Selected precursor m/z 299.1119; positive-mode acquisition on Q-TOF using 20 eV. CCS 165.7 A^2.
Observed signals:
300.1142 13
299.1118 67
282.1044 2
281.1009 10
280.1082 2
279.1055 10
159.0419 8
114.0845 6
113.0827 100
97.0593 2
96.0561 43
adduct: [M+H]+
formula: C13H13F3N4O
name: N-[(5-methyl-1H-1,2,4-triazol-3-yl)methyl]-2-[3-(trifluoromethyl)phenyl]acetamide
smiles: Cc1nc(CNC(=O)Cc2cccc(C(F)(F)F)c2)n[nH]1
